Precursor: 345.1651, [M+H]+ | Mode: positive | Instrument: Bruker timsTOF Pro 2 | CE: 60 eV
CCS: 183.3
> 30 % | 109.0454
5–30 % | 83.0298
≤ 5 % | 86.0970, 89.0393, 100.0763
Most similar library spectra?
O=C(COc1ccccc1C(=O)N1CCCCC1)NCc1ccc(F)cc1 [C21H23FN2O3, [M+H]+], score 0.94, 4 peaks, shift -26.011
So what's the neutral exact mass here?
344.1570
From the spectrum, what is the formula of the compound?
C16H25FN2O3S
Any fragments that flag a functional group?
109.0454 = fluorobenzyl
Functional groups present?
tertiary amine; sulfonamide; benzene ring; morpholine; aryl fluoride
Proposed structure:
CC(C)CN1CCOC(CNS(=O)(=O)Cc2ccc(F)cc2)C1
